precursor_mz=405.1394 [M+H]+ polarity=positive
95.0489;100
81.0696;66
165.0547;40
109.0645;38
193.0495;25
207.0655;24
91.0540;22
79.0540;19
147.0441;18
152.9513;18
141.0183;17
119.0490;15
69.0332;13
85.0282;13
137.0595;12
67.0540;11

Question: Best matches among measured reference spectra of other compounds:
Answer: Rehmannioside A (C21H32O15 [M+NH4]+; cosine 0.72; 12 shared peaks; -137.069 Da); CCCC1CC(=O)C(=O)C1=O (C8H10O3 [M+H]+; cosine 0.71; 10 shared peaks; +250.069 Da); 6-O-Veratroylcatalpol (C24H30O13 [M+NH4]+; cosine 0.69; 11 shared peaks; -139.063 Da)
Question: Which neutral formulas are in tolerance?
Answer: C17H24O11 (+0.6 ppm), C19H19ClF2N6 (-1.6 ppm), C15H20F3N6O2P (-4.0 ppm), C21H22ClFN2O3 (+4.5 ppm); 81 CHNOPSFCl formulas within 5 ppm
Question: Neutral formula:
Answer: C17H24O11
Question: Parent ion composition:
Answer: C17H25O11+
Question: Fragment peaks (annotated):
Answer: 193.0495 C10H9O4+, 165.0547 C9H9O3+, 109.0645 C7H9O+, 95.0489 C6H7O+, 81.0696 C6H9+
Question: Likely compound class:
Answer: Terpene glycosides
Question: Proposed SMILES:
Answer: COC(=O)C1=COC(OC2OC(CO)C(O)C(O)C2O)C2C(C)CC(=O)C12O
Question: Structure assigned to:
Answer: Hastatoside
Question: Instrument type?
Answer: Orbitrap ID-X
Question: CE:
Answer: 60% (normalized)
